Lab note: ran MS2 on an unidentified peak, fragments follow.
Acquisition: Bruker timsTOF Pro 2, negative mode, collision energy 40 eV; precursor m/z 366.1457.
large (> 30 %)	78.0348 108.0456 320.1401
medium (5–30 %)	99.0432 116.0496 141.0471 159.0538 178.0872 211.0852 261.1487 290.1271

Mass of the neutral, [M+HCOO]- basis: 366.1457 - 44.9982 = 321.1475 Da
Elemental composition C19H19N3O2 (-0.7 ppm, RDBE 12), picked from 34 formulas within 10 ppm.
Interpreting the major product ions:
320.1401 C19H18N3O2-, loss of formic acid from the adduct (CH2O2)
290.1271 C18H16N3O-, loss of C2H4O3
141.0471 C9H5N2-, loss of C11H15NO4
116.0496 C8H6N-, loss of C12H14N2O4
108.0456 C6H6NO-, loss of C14H14N2O3
99.0432 C5H7O2-, loss of C15H13N3O2
78.0348 C5H4N-, loss of C15H16N2O4
Which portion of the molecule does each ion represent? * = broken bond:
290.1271 *CCC(NC(=O)c1cc2ccccn2c1)C(*)c1ccncc1
116.0496 *c1cc2ccccn2c1
108.0456 *OC(*)c1ccncc1
78.0348 *c1ccncc1
Here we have N-[(2R,3S)-2-(pyridin-4-yl)oxan-3-yl]indolizine-2-carboxamide, C19H19N3O2, whose SMILES is O=C(NC1CCCOC1c1ccncc1)c1cc2ccccn2c1.
